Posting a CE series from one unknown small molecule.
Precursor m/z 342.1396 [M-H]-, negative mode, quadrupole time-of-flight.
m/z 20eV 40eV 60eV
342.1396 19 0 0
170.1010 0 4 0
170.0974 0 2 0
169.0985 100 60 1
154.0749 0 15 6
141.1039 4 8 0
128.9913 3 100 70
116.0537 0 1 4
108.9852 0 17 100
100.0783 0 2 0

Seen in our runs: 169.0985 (C8H13N2O2-) tops the low-energy scan, 108.9852 (C6H2Cl-) tops the high-energy scan.
FRAGMENTS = 169.0985 C8H13N2O2-; 128.9913 C6H3ClF-; 108.9852 C6H2Cl-
FORMULA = C16H23ClFN3O2
SMILES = CCC(C)NC(=O)C(C)NC(=O)N(C)Cc1ccc(Cl)c(F)c1
